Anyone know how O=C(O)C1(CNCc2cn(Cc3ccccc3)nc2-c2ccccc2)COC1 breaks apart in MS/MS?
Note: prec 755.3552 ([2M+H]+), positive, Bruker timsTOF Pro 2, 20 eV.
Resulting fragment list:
378.180	100
248.117	6
247.133	16
247.121	20
